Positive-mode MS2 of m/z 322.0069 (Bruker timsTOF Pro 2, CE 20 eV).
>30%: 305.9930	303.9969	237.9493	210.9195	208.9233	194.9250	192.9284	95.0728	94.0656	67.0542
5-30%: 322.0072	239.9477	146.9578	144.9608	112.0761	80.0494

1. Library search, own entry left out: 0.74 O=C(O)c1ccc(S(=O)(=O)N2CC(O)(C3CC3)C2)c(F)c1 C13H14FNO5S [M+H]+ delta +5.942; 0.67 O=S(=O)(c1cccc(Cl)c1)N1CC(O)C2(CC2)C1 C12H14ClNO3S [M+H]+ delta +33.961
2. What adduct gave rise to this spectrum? [M+H]+
3. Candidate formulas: C12H13Cl2NO3S (+0.9 ppm), C14H3F4N3S (+3.9 ppm), C8H11ClF2NO6P (+4.9 ppm), C10H9ClF5NOS (-5.4 ppm); 83 CHNOPSFCl formulas within 10 ppm
4. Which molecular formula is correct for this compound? C12H13Cl2NO3S
5. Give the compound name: 3-cyclopropyl-1-(3,5-dichlorobenzenesulfonyl)azetidin-3-ol
6. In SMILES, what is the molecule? O=S(=O)(c1cc(Cl)cc(Cl)c1)N1CC(O)(C2CC2)C1
